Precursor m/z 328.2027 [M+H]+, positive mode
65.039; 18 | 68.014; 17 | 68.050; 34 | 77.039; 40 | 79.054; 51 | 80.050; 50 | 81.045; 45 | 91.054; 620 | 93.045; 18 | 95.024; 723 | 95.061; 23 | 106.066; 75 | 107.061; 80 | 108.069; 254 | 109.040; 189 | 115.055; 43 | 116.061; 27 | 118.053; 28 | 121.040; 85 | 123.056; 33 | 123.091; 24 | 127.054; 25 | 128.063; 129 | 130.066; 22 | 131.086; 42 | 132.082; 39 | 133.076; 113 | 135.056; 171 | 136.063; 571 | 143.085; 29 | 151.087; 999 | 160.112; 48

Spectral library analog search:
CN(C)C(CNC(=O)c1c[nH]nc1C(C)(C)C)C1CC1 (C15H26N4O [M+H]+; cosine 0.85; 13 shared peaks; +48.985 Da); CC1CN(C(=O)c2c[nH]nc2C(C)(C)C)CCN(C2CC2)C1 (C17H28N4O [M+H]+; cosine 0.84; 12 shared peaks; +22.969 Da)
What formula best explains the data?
C19H25N3O2
Fragmentation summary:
151.087 C8H11N2O+, 136.063 C7H8N2O+, 108.069 C6H8N2+, 95.024 C4H3N2O+, 91.054 C7H7+
What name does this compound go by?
[1-(3-tert-butyl-1H-pyrazole-4-carbonyl)-3-phenylpyrrolidin-3-yl]methanol
Identify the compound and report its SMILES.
CC(C)(C)c1n[nH]cc1C(=O)N1CCC(CO)(c2ccccc2)C1
Instrument:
Bruker timsTOF Pro 2
CE:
60 eV
Collision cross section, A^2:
179.7
